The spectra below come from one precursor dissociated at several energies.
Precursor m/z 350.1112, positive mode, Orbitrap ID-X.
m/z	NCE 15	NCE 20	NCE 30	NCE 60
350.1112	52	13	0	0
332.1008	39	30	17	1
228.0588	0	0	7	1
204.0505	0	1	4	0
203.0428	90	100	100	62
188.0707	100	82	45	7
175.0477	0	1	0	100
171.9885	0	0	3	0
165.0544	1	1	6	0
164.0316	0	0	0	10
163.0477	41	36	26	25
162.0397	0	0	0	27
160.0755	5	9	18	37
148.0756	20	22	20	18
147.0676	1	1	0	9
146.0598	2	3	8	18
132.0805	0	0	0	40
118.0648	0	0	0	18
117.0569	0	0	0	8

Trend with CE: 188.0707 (C11H10NO2+) dominant early, 175.0477 (C7H6F3N2+) dominant late.
{"adduct": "[M+H]+", "fragments": "332.1008 C17H13F3N3O+; 203.0428 C8H6F3N2O+; 188.0707 C11H10NO2+; 175.0477 C7H6F3N2+; 163.0477 C6H6F3N2+; 162.0397 C6H5F3N2+; 160.0755 C10H10NO+; 148.0756 C9H10NO+", "formula": "C17H14F3N3O2", "smiles": "Cn1ccc2c(OCC(=O)Nc3ccc(C(F)(F)F)cn3)cccc21", "name": "EiM08-38356"}
